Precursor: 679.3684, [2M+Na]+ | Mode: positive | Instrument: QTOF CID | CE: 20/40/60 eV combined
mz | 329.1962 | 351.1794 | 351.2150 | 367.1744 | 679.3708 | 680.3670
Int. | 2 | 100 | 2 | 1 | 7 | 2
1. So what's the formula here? C18H24N4O2
